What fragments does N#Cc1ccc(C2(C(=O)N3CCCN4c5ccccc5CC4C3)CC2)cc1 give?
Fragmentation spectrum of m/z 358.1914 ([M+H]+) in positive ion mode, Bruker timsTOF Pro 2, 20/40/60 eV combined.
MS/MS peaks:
m [5-30%]: m/z 116.052 [C8H6N+],140.051 [C10H6N+],170.062 [C11H8NO+],227.119 [C14H15N2O+]
s [30-100%]: m/z 115.055 [C9H7+],142.066 [C10H8N+],358.192 [C23H24N3O+]
CCS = 177.2
